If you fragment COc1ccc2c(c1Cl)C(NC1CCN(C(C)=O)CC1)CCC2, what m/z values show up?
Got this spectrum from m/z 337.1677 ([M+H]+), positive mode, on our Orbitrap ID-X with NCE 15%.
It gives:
High: 143.118 / 195.057
Mid: 126.091
Low: 337.168
